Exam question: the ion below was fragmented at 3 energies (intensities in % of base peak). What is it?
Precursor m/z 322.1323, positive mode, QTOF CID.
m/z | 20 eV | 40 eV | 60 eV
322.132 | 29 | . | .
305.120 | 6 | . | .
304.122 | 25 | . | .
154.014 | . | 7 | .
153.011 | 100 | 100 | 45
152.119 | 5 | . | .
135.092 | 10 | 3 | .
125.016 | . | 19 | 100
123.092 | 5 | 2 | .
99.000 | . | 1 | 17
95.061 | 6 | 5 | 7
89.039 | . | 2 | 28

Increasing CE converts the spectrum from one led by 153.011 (C8H6ClO+) to one led by 125.016 (C7H6Cl+).
Question: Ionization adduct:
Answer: [M+H]+
Question: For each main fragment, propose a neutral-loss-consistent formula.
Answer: 304.122 C16H19ClN3O+, 153.011 C8H6ClO+, 135.092 C8H11N2+, 125.016 C7H6Cl+, 89.039 C7H5+
Question: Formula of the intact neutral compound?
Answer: C16H20ClN3O2
Question: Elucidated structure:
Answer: Cc1ccc(C(=O)NCC(CO)Cc2cnn(C)c2)c(Cl)c1
Question: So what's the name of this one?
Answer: 2-chloro-N-{3-hydroxy-2-[(1-methyl-1H-pyrazol-4-yl)methyl]propyl}-4-methylbenzamide
